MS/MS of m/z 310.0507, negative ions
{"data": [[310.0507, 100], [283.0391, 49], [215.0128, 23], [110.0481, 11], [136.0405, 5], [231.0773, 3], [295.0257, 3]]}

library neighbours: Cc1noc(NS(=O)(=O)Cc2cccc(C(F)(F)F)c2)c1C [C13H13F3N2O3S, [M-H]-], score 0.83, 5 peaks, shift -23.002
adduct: [M-H]-
neutral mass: 311.0576
candidate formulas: C12H13N3O5S (+1.2 ppm), C15H9F4NO2 (+3.3 ppm), C6H16Cl2FN5O4 (+5.3 ppm); 68 CHNOPSFCl formulas within 10 ppm
formula: C12H13N3O5S
groups: nitro; sulfonamide; benzene ring
smiles: Cc1noc(NS(=O)(=O)Cc2cccc([N+](=O)[O-])c2)c1C
instrument: Bruker timsTOF Pro 2
collision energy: 20 eV
ccs: 166.5
